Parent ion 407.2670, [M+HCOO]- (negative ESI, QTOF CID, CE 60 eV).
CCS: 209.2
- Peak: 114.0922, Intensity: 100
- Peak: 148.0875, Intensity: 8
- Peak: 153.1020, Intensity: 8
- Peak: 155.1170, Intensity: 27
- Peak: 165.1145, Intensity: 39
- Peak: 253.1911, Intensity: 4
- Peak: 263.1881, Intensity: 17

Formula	C20H34N4O2
Precursor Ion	C21H35N4O4-
Fragments	165.1145 C8H13N4-; 155.1170 C8H15N2O-; 114.0922 C6H12NO-
Smiles	Cn1cc(C2CN(C(=O)CC(C)(C)C)CC2NC(=O)CC(C)(C)C)cn1
